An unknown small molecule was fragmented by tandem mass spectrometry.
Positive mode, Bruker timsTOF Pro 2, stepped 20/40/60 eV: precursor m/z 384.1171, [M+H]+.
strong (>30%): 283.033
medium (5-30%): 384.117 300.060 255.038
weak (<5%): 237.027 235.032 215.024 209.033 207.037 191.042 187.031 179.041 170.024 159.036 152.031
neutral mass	383.1093
fragments	300.060 C12H9F3N3O3+, 283.033 C12H6F3N2O3+, 255.038 C11H6F3N2O2+
formula	C17H16F3N3O4
name	1-{4-[(oxan-4-yl)carbamoyl]phenyl}-5-(trifluoromethyl)-1H-pyrazole-4-carboxylic acid
smiles	O=C(NC1CCOCC1)c1ccc(-n2ncc(C(=O)O)c2C(F)(F)F)cc1
